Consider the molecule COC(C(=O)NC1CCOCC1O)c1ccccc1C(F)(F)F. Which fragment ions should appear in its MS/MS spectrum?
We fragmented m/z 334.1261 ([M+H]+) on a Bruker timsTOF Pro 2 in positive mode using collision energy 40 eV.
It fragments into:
HIGH (over 30%): 154.048, 189.054 [C11H9O3+], 159.043 [C8H6F3+], 174.054 [C8H7F3N+], 155.031
MID (5 to 30%): 134.041, 202.048 [C9H7F3NO+], 182.042 [C9H6F2NO+], 274.105 [C13H15F3NO2+], 83.050 [C5H7O+], 127.037, 226.084 [C12H11F3N+], 116.071 [C5H10NO2+]
LOW (up to 5%): 230.080 [C13H12NO3+]
CCS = 169.3
